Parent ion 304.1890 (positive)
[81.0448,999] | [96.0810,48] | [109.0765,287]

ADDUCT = [M+H]+
NEUTRAL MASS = 303.1808
FORMULA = C14H21N7O
PRECURSOR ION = C14H22N7O+
SMILES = CCn1nccc1CN1CCCC(n2cnc(C(N)=O)n2)C1
INSTRUMENT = Bruker timsTOF Pro 2
COLLISION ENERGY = 60 eV
CCS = 171.1
